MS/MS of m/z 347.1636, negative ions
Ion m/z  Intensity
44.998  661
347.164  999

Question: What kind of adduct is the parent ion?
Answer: [M+Cl]-
Question: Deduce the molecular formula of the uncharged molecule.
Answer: C18H24N4O
Question: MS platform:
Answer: Orbitrap ID-X
Question: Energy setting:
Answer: NCE 15/20/60 merged
